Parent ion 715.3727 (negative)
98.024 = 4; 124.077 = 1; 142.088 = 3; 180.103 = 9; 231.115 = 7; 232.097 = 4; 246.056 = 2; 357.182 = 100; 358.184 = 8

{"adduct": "[2M-H]-", "formula": "C20H26N2O4", "fragments": "357.182 C20H25N2O4-; 231.115 C13H15N2O2-; 180.103 C10H14NO2-", "smiles": "Cc1ccc(CN2CC(C(=O)NC3CCC(C(=O)O)CC3)CC2=O)cc1", "name": "4-{1-[(4-methylphenyl)methyl]-5-oxopyrrolidine-3-amido}cyclohexane-1-carboxylic acid", "instrument": "Bruker timsTOF Pro 2", "collision_energy": "60 eV", "ccs": "269.2"}
